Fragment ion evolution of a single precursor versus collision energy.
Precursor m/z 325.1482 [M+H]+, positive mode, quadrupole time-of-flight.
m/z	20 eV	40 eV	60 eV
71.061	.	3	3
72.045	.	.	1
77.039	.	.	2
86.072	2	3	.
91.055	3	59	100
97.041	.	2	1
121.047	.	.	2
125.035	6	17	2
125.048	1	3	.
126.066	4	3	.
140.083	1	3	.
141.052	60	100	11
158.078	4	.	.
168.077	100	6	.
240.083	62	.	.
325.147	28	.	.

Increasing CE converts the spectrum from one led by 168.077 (C7H10N3O2+) to one led by 91.055 (C7H7+).
{"fragments": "168.077 C7H10N3O2+; 141.052 C8H7F2+; 125.035 C5H5N2O2+; 91.055 C7H7+", "formula": "C15H18F2N4O2", "smiles": "n1c(N(C)C)noc1CCC(=O)NC(c1ccccc1)C(F)F", "name": "N-(2,2-difluoro-1-phenylethyl)-3-[3-(dimethylamino)-1,2,4-oxadiazol-5-yl]propanamide"}
